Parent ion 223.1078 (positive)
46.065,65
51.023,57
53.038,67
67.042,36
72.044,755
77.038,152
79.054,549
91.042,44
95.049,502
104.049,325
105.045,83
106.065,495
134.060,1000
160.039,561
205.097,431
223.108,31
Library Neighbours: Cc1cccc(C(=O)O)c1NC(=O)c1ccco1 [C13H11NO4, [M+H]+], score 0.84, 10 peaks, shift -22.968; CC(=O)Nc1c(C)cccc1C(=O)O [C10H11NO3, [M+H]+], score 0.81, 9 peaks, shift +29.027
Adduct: [M+H]+
Candidate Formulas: C11H14N2O3 (+0.4 ppm), C9H16F2N2S (+1.3 ppm), C6H15ClN6O (+4.2 ppm), C8H15FN2O4 (-4.8 ppm)
Formula: C11H14N2O3
Fragments: 160.039 C9H6NO2+; 134.060 C8H8NO+; 72.044 C3H6NO+
Diagnostic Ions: 77.038 = phenyl
Smiles: Cc1ccc(NC(=O)N(C)C)c(C(=O)O)c1
Instrument: Orbitrap ID-X, MSn scans merged into one pseudo-MS2
Collision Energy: stepped or merged NCE 15/20/40/60
